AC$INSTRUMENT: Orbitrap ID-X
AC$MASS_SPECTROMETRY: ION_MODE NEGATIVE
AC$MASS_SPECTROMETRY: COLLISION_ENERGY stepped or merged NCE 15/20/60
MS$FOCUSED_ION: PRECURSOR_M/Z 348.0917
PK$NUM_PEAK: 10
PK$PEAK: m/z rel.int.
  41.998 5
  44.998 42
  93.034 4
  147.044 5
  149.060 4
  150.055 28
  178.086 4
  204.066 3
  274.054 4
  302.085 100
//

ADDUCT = [M+HCOO]-
FORMULA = C16H17NO3S
PRECURSOR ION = C17H18NO5S-
FRAGMENTS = 302.085 C16H16NO3S-; 178.086 C10H12NO2-; 150.055 C8H8NO2-; 147.044 C9H7O2-; 41.998 CNO-
NEUTRAL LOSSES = CH2O2 (formic acid from the adduct) to 302.085
SMILES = O=C(Cc1cccs1)NCC1(O)CCOc2ccccc21
